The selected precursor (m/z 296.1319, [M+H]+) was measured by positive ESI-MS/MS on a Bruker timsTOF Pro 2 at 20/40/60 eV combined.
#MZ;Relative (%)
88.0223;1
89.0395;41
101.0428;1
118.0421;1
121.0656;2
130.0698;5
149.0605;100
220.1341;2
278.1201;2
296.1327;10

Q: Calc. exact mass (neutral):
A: 295.1242
Q: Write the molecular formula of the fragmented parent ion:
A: C15H22NO3S+
Q: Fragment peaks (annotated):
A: 149.0605 C9H9O2+; 130.0698 C6H12NS+; 89.0395 C7H5+
Q: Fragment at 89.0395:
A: C7H5+
Q: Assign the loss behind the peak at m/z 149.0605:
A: C6H13NOS
Q: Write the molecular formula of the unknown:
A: C15H21NO3S
Q: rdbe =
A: 6
Q: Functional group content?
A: amide, methoxy, benzene ring
Q: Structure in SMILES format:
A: COCc1ccc(C(=O)N2CCC(C)S(=O)CC2)cc1
Q: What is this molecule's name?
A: 4-[4-(methoxymethyl)benzoyl]-7-methyl-1lambda4,4-thiazepan-1-one
